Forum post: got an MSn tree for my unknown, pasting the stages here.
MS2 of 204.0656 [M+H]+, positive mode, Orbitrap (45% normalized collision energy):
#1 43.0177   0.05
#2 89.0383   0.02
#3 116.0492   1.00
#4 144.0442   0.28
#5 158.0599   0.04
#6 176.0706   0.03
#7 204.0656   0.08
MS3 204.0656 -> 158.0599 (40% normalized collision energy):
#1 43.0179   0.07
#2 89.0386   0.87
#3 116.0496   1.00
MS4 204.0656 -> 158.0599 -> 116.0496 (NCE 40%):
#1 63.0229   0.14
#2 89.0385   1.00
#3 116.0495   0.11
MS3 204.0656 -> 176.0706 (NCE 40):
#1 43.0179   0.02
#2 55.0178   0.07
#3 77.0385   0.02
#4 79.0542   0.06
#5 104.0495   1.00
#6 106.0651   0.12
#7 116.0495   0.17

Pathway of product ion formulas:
C11H10NO3+ -(CH2O2)-> C10H8NO+ -(C2H2O)-> C8H6N+
C11H10NO3+ -(CO)-> C10H10NO2+
- Anyone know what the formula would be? C11H9NO3
- Propose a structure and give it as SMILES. Cc1oc(-c2ccccc2)nc1C(=O)O
